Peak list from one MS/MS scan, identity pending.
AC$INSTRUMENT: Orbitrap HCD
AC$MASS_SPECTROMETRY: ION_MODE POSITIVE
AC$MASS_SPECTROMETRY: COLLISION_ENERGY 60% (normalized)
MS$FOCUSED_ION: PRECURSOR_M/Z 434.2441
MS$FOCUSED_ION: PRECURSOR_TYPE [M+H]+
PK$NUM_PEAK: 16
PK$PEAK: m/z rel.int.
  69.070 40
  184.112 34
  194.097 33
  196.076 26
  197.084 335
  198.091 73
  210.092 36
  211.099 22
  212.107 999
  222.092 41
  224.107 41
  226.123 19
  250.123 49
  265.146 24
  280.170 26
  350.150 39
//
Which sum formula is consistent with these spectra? C26H31N3O3. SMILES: C=CC(C)(C)c1[nH]c2cc3c(cc2c1CC1NC(=O)C2CCCN2C1=O)C=CC(C)(C)O3. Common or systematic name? Asperversiamide F.
